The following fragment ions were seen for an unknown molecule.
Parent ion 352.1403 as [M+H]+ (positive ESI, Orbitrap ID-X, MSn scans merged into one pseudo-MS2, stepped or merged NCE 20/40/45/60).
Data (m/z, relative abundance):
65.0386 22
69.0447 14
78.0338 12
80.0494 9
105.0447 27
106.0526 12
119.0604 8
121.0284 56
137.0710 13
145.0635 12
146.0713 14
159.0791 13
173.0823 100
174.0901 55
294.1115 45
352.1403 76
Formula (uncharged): C18H17N5O3. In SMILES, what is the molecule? NC(=O)COc1ccc(C(=O)NCc2ccnc(-n3ccnc3)c2)cc1.
